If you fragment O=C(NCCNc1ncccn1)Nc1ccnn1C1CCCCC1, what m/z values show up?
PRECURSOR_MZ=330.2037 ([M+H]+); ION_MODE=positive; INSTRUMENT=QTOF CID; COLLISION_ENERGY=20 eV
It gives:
192.1146;1.00
139.0983;0.74
122.0716;0.29
110.0354;0.22
